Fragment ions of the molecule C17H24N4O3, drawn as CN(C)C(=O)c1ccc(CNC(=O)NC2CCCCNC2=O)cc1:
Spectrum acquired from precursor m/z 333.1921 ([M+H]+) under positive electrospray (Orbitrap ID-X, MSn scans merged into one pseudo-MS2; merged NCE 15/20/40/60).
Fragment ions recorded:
55.054	41;
56.049	371;
67.054	33;
72.044	29;
84.081	999;
89.039	26;
101.107	22;
129.102	954;
134.060	40;
179.118	82
